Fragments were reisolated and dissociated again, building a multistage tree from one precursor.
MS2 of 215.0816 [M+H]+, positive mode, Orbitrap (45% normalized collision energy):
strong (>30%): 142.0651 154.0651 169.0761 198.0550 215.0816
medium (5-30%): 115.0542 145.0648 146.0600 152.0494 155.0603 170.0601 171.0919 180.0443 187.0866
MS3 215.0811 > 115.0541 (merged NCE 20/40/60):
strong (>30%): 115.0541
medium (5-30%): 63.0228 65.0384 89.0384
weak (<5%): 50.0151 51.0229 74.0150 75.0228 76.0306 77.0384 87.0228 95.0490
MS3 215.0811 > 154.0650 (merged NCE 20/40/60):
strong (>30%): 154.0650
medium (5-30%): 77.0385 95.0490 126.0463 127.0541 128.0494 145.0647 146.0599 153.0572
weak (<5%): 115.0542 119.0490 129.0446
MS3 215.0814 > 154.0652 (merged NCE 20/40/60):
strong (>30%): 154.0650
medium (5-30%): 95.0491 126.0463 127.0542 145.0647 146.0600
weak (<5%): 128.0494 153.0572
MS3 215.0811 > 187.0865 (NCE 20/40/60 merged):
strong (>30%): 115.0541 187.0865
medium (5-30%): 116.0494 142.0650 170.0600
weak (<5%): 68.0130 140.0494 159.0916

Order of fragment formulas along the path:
C12H11N2O2+ -(CH3NO2)-> C11H8N+
C12H11N2O2+ -(CH3NO2)-> C11H8N+
C12H11N2O2+ -(CO)-> C11H11N2O+
MolecularFormula: C12H10N2O2. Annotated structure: Nc1ncc(C(=O)O)cc1-c1ccccc1. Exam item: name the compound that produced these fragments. 6-amino-5-phenylpyridine-3-carboxylic acid.
